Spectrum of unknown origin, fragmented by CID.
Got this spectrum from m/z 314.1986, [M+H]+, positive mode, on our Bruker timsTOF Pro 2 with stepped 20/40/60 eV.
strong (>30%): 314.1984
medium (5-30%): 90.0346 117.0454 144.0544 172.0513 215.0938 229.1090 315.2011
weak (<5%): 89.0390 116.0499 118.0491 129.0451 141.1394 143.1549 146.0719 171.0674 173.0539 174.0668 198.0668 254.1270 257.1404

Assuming [M+H]+, what neutral mass results? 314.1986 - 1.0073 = 313.1913 Da.
The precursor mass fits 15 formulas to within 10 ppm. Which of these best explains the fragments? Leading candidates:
C15H28N3O2P -1.9 ppm, 34%
C9H25ClFN9 +2.5 ppm, 38%
C17H23N5O +3.4 ppm, 73%
Chosen: C17H23N5O. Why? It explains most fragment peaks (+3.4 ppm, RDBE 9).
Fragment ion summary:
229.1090 C12H13N4O+, loss of C5H11N
215.0938 C11H11N4O+, loss of C6H13N
172.0513 C9H6N3O+, loss of C8H18N2
171.0674 C9H7N4+, loss of C8H17NO
144.0544 C8H6N3+, loss of C9H18N2O
The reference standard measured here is 3-[4-methyl-2-(propan-2-yl)piperazine-1-carbonyl]cinnolin-4-amine, C17H23N5O, CC(C)C1CN(C)CCN1C(=O)c1nnc2ccccc2c1N.
